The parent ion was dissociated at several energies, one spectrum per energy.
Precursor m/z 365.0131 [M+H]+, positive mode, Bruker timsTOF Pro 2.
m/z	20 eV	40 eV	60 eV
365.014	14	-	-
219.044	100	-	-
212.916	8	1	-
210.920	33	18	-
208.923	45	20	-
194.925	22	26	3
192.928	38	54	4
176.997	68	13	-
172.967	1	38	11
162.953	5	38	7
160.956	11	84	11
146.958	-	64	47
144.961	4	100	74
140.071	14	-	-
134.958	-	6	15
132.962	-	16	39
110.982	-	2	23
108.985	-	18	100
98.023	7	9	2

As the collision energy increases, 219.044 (C7H11N2O4S+) gives way to 108.985 (C6H2Cl+) as the dominant ion.
Interpreted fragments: 219.044 C7H11N2O4S+; 208.923 C6H3Cl2O2S+; 192.928 C6H3Cl2OS+; 144.961 C6H3Cl2+; 140.071 C7H10NO2+; 108.985 C6H2Cl+. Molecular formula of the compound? C13H14Cl2N2O4S. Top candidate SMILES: O=S(=O)(NC1CC(=O)N(C(C)C)C1=O)c1c(Cl)cccc1Cl. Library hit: 2,6-dichloro-N-[2,5-dioxo-1-(propan-2-yl)pyrrolidin-3-yl]benzene-1-sulfonamide.
